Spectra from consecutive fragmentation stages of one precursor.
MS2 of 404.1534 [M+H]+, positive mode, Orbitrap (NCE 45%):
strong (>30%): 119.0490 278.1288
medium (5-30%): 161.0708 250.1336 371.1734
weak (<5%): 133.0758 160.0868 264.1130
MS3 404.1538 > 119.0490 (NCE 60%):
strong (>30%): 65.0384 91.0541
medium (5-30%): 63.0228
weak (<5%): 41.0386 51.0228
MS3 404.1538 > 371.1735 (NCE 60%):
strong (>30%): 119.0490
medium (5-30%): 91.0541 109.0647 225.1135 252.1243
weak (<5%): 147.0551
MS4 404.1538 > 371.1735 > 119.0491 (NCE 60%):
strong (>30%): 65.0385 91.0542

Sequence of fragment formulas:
C22H22N5OS+ -(C14H15N5S)-> C8H7O+
C22H22N5OS+ -(HS)-> C22H21N5O+ -(C14H14N5)-> C8H7O+
- Formula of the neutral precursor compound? C22H21N5OS
- Proposed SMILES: Cc1ccc(C(=O)Nc2ccc3c(c2)nc(CSc2nccc(C)n2)n3C)cc1
- Exam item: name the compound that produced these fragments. 4-methyl-N-(1-methyl-2-{[(4-methyl-2-pyrimidinyl)sulfanyl]methyl}-1H-benzimidazol-5-yl)benzamide
